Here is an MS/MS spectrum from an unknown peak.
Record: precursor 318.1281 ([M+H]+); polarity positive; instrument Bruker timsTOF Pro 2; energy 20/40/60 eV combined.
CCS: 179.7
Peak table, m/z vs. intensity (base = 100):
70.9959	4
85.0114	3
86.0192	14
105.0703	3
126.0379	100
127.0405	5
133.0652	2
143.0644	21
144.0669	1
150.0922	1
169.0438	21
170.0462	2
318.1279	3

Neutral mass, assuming [M+H]+: 318.1281 - 1.0073 = 317.1208 Da.
Of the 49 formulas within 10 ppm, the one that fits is C16H19N3O2S (+3.2 ppm, RDBE 9).
Fragment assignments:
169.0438 C7H9N2OS+, loss of C9H11NO
143.0644 C6H11N2S+, loss of C10H9NO2
126.0379 C6H8NS+, loss of C10H12N2O2
105.0703 C8H9+, loss of C8H11N3O2S
Product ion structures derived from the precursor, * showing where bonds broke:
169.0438 *C(=O)NCc1nc(C)c(C)s1
143.0644 *NCc1nc(C)c(C)s1
126.0379 *Cc1nc(C)c(C)s1
So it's O=C(NCc1nc(C)c(C)s1)NC1COc2ccccc2C1, which fits C16H19N3O2S.
